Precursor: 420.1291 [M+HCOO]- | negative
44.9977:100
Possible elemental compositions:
C18H16F3N5O (+0.5 ppm), C14H30ClNO4S2 (+1.1 ppm), C16H21F3N3O2P (-3.9 ppm); 49 CHNOPSFCl formulas within 5 ppm
MolecularFormula:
C18H16F3N5O
List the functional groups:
amide; pyridine; imidazole; trifluoromethyl
Common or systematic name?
N-(cyclopropylmethyl)-1-methyl-N-(pyridin-3-yl)-2-(trifluoromethyl)-1H-imidazo[4,5-c]pyridine-7-carboxamide
Translate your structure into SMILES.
Cn1c(C(F)(F)F)nc2cncc(C(=O)N(CC3CC3)c3cccnc3)c21
Instrument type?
Orbitrap ID-X
Which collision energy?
20% (normalized)
